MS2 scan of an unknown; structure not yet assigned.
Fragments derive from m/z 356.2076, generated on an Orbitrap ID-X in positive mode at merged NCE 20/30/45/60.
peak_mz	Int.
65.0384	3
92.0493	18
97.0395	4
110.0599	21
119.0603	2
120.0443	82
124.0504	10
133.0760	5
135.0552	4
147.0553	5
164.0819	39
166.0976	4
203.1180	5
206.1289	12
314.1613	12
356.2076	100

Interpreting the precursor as [M+H]+ gives M = 356.2076 - 1.0073, i.e. 355.2003 Da.
17 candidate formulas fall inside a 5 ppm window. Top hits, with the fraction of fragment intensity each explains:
C19H33NOS2 -0.1 ppm, 60%
C19H25N5O2 -1.4 ppm, 100%
C16H26FN5O3 -4.6 ppm, 95%
Fragment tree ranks C19H25N5O2 first (-1.4 ppm, RDBE 10).
Reading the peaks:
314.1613 C16H20N5O2+, loss of propene (C3H6)
206.1289 C11H16N3O+, loss of C8H10N2O
164.0819 C8H10N3O+, loss of C11H16N2O
147.0553 C8H7N2O+, loss of C11H19N3O
133.0760 C8H9N2+, loss of C11H17N3O2
124.0504 C5H6N3O+, loss of C14H20N2O
120.0443 C7H6NO+, loss of C12H20N4O
110.0599 C6H8NO+, loss of C13H18N4O
92.0493 C6H6N+, loss of C13H20N4O2
Likely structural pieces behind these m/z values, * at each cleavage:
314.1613 *Oc1nccnc1N1CCC(N(C)C(=O)c2ccc(C)nc2)C1
206.1289 *C1CCN(c2nccnc2OCCC)C1
147.0553 *N(C)C(=O)c1ccc(C)nc1
120.0443 *C(=O)c1ccc(C)nc1
Output: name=N,6-DIMETHYL-N-[1-(3-PROPOXYPYRAZIN-2-YL)PYRROLIDIN-3-YL]PYRIDINE-3-CARBOXAMIDE; formula=C19H25N5O2; smiles=CCCOc1nccnc1N1CCC(N(C)C(=O)c2ccc(C)nc2)C1
